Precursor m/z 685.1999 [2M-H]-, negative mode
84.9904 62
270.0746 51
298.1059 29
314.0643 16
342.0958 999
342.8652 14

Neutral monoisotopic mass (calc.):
343.1031
Q: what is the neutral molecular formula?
C16H16F3NO4
Any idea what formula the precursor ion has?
C32H31F6N2O8-
Can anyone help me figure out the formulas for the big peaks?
342.0958 C16H15F3NO4-, 270.0746 C13H11F3NO2-, 84.9904 CF3O-
Structure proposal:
O=C(NC1(C(=O)O)CCC1)C1CC1c1ccccc1OC(F)(F)F
Instrument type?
Bruker timsTOF Pro 2
Collision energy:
stepped 20/40/60 eV
Collision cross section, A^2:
255.0
